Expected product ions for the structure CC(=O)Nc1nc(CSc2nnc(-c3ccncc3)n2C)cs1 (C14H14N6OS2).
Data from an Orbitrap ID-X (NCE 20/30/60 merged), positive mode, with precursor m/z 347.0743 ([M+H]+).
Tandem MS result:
abundant (above 30% of base peak)	155.027 [C6H7N2OS+]	113.017 [C4H5N2S+]
less abundant (5-30%)	347.075 [C14H15N6OS2+]	126.037	43.018 [C2H3O+]	70.995
low abundance (below 5%)	86.006 [C3H4NS+]	193.054 [C8H9N4S+]	96.044	69.044	91.054	68.049	279.037
